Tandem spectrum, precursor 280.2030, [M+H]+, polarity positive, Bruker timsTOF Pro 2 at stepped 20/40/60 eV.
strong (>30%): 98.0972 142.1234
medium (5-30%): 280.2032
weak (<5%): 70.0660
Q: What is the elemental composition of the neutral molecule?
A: C15H25N3O2
Q: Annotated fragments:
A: 142.1234 C8H16NO+, 98.0972 C6H12N+
Q: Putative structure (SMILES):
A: OCCC1CCCCN1Cc1nc(C2CCCC2)no1
